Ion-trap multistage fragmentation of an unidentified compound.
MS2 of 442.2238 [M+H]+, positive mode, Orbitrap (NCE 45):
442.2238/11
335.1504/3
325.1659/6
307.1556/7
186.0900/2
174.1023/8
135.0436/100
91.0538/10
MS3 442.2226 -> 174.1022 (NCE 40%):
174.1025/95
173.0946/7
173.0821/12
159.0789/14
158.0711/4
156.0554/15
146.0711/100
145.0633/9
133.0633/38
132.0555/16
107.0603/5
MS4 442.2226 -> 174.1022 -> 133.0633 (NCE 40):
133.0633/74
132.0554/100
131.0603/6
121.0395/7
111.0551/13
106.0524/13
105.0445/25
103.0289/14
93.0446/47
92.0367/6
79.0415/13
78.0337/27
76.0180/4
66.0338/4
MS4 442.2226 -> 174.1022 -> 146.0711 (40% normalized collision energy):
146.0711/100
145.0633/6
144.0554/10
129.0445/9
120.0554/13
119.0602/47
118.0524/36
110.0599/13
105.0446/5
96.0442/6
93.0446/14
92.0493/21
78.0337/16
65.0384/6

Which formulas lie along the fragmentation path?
C26H28N5O2+ -(C16H16N2O2)-> C10H12N3+ -(C3H5)-> C7H7N3+
C26H28N5O2+ -(C16H16N2O2)-> C10H12N3+ -(C2H4)-> C8H8N3+
{"formula": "C26H27N5O2", "smiles": "COc1ccccc1C(=O)N1CCCC2(C1)Nc1cccnc1N=C2NCc1ccccc1"}
